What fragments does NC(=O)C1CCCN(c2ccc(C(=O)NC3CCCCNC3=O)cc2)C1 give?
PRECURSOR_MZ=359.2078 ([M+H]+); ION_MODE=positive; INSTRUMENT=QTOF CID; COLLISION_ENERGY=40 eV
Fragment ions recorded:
over 30%: 231.114. 5 to 30%: 203.119 314.187 186.092. up to 5%: 274.156 163.087 155.082.
Collision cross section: 198.8
